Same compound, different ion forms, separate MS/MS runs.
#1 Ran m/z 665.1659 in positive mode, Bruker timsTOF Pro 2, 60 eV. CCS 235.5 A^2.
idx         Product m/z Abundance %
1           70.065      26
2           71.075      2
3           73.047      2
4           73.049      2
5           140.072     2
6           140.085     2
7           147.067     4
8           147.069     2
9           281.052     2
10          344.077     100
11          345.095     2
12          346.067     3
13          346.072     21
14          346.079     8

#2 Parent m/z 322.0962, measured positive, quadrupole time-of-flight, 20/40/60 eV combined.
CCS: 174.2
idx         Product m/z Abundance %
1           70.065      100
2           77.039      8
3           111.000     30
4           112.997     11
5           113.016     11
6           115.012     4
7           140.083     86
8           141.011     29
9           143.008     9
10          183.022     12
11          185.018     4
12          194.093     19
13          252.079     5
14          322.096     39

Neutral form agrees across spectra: 321.0883 from 665.1659 as [2M+Na]+; 321.0889 from 322.0962 as [M+H]+.
- what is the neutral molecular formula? C15H16ClN3O3
- Key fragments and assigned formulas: from the [M+H]+ precursor, 183.022 C9H8ClO2+, 141.011 C7H6ClO+, 140.083 C6H10N3O+, 111.000 C6H4Cl+, 70.065 C4H8N+
- Best-matching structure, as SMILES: Clc1ccc(OCCC(=O)N2CCCC2c2ncon2)cc1
